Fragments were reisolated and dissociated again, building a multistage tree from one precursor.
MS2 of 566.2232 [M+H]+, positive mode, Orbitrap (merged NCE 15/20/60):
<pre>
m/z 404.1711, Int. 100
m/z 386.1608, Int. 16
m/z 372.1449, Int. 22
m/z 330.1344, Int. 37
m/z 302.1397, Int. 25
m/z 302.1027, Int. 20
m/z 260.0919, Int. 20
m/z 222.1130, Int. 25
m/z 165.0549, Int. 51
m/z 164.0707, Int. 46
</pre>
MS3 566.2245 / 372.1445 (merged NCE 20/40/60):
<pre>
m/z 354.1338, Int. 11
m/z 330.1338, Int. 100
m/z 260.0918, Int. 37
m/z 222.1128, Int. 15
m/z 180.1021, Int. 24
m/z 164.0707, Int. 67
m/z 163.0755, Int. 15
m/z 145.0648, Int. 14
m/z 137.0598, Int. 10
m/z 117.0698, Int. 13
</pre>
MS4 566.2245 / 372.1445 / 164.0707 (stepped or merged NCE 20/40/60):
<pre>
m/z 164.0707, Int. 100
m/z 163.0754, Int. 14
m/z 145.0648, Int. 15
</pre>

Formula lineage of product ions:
C27H36NO12+, minus C7H14O6 gives C20H22NO6+, minus C11H12O4 gives C9H10NO2+
Molecular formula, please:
C27H35NO12
Molecule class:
Terpene glycosides
Pathway/superclass/class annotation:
Alkaloids / Tyrosine alkaloids / Terpenoid tetrahydroisoquinoline alkaloids
Give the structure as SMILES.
C=CC1C(OC2OC(CO)C(O)C(O)C2O)OC=C(C(=O)OC)C1CC1c2cc(O)c(O)cc2CCN1C(C)=O
Proposed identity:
Ipecoside
